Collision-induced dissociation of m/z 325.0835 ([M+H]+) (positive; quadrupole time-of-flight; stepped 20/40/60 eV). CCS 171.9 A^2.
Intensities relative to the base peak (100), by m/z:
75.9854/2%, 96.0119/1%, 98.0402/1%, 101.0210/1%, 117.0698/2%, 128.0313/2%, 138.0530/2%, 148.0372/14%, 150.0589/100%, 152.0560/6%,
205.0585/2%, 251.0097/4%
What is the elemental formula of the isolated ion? C12H16F3N2O3S+. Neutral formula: C12H15F3N2O3S. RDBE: 5. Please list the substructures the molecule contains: amide, sulfonamide, benzene ring, aryl fluoride. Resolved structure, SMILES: CCCCS(=O)(=O)NCC(=O)Nc1ccc(F)c(F)c1F.
